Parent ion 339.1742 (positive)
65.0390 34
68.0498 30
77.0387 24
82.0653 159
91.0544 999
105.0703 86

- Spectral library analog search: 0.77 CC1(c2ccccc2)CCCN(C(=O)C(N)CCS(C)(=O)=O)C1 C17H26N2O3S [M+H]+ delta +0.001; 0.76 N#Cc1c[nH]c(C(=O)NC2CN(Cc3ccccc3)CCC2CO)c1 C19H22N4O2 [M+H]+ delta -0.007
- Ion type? [M+H]+
- Anyone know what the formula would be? C17H26N2O3S
- Report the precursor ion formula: C17H27N2O3S+
- what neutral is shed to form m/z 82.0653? C12H19NO3S
- In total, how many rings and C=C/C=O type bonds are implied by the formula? 6
- Groups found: amide; sulfonamide; benzene ring; piperidine
- Please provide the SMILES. CC(=O)NC1CCN(S(=O)(=O)c2ccccc2C(C)(C)C)CC1
- Instrument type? Bruker timsTOF Pro 2
- CE: 60 eV
- Collision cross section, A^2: 176.3
